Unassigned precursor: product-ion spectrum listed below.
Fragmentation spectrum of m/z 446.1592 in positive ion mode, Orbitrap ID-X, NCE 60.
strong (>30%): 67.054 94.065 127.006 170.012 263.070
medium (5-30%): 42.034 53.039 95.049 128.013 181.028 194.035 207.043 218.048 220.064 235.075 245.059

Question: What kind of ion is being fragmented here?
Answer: [M+H]+
Question: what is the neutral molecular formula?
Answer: C21H24ClN5O4
Question: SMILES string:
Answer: COc1cc(NC(=O)C2CCCN(c3nnc4ccc(Cl)cn34)C2)cc(OC)c1OC
Question: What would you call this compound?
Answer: 1-{6-CHLORO-[1,2,4]TRIAZOLO[4,3-A]PYRIDIN-3-YL}-N-(3,4,5-TRIMETHOXYPHENYL)PIPERIDINE-3-CARBOXAMIDE
